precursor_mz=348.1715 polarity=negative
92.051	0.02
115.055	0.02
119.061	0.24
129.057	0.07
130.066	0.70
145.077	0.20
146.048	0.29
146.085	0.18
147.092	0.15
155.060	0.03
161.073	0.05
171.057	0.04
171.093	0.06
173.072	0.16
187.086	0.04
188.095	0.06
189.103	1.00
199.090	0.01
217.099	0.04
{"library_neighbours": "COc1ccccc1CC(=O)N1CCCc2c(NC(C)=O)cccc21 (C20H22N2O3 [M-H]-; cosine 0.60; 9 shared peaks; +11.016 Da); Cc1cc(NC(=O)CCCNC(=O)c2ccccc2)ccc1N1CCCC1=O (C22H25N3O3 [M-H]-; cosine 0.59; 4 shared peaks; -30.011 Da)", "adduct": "[M-H]-", "formula": "C21H23N3O2", "fragments": "189.103 C11H13N2O-; 146.048 C8H6N2O-; 145.077 C9H9N2-; 130.066 C9H8N-; 119.061 C7H7N2-", "smiles": "C1NC(C(=O)Nc2ccc3c(c2)CCCN3C(C)=O)Cc2ccccc21", "instrument": "Bruker timsTOF Pro 2", "collision_energy": "60 eV", "ccs": "195.8"}
